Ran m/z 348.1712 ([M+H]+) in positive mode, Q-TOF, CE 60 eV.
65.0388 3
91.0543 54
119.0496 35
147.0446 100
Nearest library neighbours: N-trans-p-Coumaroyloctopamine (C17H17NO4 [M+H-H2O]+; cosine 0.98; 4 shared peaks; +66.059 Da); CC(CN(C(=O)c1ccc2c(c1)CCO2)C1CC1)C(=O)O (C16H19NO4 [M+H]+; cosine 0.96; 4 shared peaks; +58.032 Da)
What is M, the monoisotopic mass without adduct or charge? 347.1634
What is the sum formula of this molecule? C21H21N3O2
Determine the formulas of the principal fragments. 147.0446 C9H7O2+; 119.0496 C8H7O+; 91.0543 C7H7+; 65.0388 C5H5+
Hallmark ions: 91.0543 = benzyl/tropylium
Structure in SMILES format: N#Cc1ccccc1N1CCCN(C(=O)c2ccc3c(c2)CCO3)CC1
